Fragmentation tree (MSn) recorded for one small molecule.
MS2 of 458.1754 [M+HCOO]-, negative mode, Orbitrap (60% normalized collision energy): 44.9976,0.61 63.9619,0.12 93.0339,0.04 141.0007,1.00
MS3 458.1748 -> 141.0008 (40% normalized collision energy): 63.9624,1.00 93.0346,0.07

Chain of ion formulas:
C23H28N3O5S- -(C17H23N3O3)-> C6H5O2S-
1. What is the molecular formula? C22H27N3O3S
2. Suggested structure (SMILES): O=C(Nc1ccc2c(c1)CCCN2S(=O)(=O)c1ccccc1)NC1CCCCC1
